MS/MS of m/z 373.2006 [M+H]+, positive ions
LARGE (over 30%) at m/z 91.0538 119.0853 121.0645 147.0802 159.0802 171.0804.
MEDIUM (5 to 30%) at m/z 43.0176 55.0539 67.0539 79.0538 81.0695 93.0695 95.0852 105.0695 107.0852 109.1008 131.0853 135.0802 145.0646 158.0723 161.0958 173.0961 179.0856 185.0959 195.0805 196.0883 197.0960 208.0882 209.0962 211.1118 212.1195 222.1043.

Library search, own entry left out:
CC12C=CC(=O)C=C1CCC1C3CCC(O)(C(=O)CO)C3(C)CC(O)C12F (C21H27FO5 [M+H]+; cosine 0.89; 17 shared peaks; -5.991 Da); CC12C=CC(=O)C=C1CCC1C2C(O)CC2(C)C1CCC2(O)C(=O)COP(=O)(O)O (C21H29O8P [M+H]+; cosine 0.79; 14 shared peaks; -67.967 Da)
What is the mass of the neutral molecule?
372.1937
Chemical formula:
C22H28O5
Note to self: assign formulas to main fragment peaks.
171.0804 C12H11O+, 159.0802 C11H11O+, 147.0802 C10H11O+
Inferred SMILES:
CC1CC2C3CCC4=CC(=O)C=CC4(C)C3C(=O)CC2(C)C1(O)C(=O)CO
Identity:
meprednisone
Which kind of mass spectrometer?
Orbitrap ID-X
Collision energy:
NCE 60
